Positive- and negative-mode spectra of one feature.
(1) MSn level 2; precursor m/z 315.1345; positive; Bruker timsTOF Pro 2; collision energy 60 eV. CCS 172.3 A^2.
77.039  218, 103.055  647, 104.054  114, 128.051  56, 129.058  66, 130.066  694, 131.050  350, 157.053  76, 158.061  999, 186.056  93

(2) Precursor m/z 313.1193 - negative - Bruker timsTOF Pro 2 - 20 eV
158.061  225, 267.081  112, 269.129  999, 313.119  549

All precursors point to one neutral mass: 314.1272 from 315.1345 as [M+H]+, 314.1266 from 313.1193 as [M-H]-.
Which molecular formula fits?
C17H18N2O4
Q: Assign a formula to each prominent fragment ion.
from the [M-H]- precursor, 269.129 C16H17N2O2-; 158.061 C10H8NO-
Proposed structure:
Cc1nc(-c2ccco2)ccc1C(=O)N1CCCC(C(=O)O)C1
What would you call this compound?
(3S)-1-[6-(furan-2-yl)-2-methylpyridine-3-carbonyl]piperidine-3-carboxylic acid
